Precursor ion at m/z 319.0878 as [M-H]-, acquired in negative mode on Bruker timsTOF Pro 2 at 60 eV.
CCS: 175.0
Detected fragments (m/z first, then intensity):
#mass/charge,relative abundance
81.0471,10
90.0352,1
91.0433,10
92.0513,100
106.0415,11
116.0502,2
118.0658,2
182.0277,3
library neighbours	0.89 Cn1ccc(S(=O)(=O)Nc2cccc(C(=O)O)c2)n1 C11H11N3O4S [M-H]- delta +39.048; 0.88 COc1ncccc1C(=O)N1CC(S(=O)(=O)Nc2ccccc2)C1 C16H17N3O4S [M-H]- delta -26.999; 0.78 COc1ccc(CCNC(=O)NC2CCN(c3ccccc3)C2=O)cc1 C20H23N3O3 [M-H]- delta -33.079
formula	C14H16N4O3S
precursor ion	C14H15N4O3S-
fragments	182.0277 C8H8NO2S-, 106.0415 C5H4N3-, 92.0513 C6H6N-, 91.0433 C6H5N-, 81.0471 C4H5N2-
smiles	Cc1cc(C(=O)N2CC(S(=O)(=O)Nc3ccccc3)C2)[nH]n1
